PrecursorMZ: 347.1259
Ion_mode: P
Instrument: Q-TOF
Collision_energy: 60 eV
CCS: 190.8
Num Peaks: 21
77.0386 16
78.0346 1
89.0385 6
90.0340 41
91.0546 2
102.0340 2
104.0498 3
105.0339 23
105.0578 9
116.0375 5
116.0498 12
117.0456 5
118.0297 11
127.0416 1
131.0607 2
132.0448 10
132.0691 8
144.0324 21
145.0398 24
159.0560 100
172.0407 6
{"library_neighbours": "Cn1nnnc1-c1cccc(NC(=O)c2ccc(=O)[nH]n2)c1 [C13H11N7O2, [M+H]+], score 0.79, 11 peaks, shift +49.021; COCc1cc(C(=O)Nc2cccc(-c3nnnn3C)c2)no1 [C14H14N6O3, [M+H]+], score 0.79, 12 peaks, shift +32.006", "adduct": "[M+H]+", "candidate_formulas": "C15H23FN2O2S2 (+0.4 ppm), C9H23ClN6O4S (-1.1 ppm), C18H14N6O2 (+2.3 ppm), C15H15F5N4 (-8.9 ppm), C12H27ClN2O3S2 (+10.0 ppm); 88 CHNOPSFCl formulas within 10 ppm", "formula": "C18H14N6O2", "precursor_ion": "C18H15N6O2+", "fragments": "172.0407 C10H6NO2+, 159.0560 C9H7N2O+, 118.0297 C7H4NO+, 116.0498 C8H6N+, 105.0339 C7H5O+, 104.0498 C7H6N+, 90.0340 C6H4N+, 77.0386 C6H5+", "diagnostic_ions": "77.0386 = phenyl", "smiles": "Cn1nnnc1-c1cccc(NC(=O)c2cc(-c3ccccc3)on2)c1"}
